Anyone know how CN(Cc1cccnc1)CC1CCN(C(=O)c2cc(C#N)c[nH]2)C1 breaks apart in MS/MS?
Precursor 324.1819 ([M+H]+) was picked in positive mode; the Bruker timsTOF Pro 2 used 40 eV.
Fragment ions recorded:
**strong** 84.081 [C5H10N+] / 92.050 [C6H6N+] / 94.066 [C6H8N+]
**medium** 113.108 [C6H13N2+] / 135.093 [C8H11N2+]
**weak** 82.064 [C5H8N+] / 123.092 [C7H11N2+] / 206.164
